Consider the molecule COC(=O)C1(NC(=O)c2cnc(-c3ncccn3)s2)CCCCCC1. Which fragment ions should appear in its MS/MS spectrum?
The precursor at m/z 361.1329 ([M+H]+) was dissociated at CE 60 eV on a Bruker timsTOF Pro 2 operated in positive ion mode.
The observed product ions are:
major (over 30%): 164.028 [C7H6N3S+]
moderate (5 to 30%): 93.045 / 120.057 / 137.018
minor (up to 5%): 79.030 [C4H3N2+] / 95.086 [C7H11+] / 106.041 / 123.002 / 162.013 [C7H4N3S+] / 163.020 / 258.107
